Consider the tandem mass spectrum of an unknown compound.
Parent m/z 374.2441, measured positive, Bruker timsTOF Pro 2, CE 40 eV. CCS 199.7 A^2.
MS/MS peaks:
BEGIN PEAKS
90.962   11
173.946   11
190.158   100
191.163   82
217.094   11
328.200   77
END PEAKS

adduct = [M+H]+
neutral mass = 373.2365
precursor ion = C21H32N3O3+
fragments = 328.200 C19H26N3O2+
formula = C21H31N3O3
rdbe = 8
groups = amide; tertiary amine; furan
smiles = CC(=O)NC12CC3CC(C1)CC(C(=O)NCC(c1ccco1)N(C)C)(C3)C2
name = N-[2-(dimethylamino)-2-(furan-2-yl)ethyl]-3-acetamidoadamantane-1-carboxamide
